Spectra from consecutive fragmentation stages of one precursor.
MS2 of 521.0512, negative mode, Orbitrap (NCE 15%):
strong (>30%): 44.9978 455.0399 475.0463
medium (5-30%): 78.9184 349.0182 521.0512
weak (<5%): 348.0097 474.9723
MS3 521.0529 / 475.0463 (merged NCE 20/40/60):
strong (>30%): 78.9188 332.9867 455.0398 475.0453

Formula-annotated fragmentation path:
C23H20BrF2N2O5-, minus CH2O2 gives C22H18BrF2N2O3-
1. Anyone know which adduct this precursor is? [M+HCOO]-
2. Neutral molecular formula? C22H19BrF2N2O3
3. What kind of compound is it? Benzene and substituted derivatives / Benzoic acids and derivatives
4. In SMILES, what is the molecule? CNC(=O)c1ccc(C)c(-n2c(C)cc(OCc3ccc(F)cc3F)c(Br)c2=O)c1
